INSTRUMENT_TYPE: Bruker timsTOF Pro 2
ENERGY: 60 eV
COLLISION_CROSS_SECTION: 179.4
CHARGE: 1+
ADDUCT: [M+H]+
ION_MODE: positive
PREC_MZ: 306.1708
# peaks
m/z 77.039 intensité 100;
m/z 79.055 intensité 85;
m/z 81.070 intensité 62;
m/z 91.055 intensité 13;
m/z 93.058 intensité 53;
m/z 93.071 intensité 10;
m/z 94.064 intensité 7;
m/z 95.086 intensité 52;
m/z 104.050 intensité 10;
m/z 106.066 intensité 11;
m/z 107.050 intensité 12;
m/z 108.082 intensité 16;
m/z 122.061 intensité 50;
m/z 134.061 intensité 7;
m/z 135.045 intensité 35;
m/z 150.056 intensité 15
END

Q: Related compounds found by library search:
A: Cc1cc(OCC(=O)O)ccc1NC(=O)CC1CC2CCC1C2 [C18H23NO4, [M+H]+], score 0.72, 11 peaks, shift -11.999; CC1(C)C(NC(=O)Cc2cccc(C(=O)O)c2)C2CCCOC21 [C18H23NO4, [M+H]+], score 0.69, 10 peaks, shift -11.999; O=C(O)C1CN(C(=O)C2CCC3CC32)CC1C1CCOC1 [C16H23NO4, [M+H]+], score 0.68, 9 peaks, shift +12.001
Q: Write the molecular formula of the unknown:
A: C17H23NO4
Q: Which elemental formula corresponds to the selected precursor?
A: C17H24NO4+
Q: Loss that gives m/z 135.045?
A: C9H17NO2
Q: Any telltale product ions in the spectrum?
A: 77.039 = phenyl
Q: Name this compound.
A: 4-[2-(3-methoxycyclohexyl)acetamido]-2-methylbenzoic acid
Q: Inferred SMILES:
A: COC1CCCC(CC(=O)Nc2ccc(C(=O)O)c(C)c2)C1
